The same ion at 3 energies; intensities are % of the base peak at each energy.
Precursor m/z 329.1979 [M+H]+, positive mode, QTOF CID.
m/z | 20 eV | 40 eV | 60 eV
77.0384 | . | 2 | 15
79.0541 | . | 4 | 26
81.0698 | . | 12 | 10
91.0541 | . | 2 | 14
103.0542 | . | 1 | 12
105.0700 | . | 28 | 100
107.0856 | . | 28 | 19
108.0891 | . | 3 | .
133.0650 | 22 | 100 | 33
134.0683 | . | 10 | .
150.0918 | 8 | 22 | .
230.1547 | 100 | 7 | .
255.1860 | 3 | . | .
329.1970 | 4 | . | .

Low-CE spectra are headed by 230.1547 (C15H20NO+); high-CE spectra are headed by 105.0700 (C8H9+).
Fragment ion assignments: 230.1547 C15H20NO+, 150.0918 C9H12NO+, 133.0650 C9H9O+, 107.0856 C8H11+, 105.0700 C8H9+, 103.0542 C8H7+, 91.0541 C7H7+, 81.0698 C6H9+. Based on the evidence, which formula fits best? C18H24N4O2. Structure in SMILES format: Cc1cccc(C(=O)NC2CCCCC2n2cc(CO)nn2)c1C.
